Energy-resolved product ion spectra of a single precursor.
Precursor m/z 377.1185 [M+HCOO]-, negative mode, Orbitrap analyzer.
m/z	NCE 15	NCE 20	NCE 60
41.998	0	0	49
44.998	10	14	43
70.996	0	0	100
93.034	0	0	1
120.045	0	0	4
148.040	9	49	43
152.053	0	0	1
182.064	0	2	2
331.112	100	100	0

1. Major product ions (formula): 331.112 C17H19N2O3S-; 148.040 C8H6NO2-; 41.998 CNO-
2. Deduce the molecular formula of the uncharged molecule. C17H20N2O3S
3. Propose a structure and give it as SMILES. Cc1nc(C2CCCOC2)sc1C(=O)NCc1cccc(O)c1
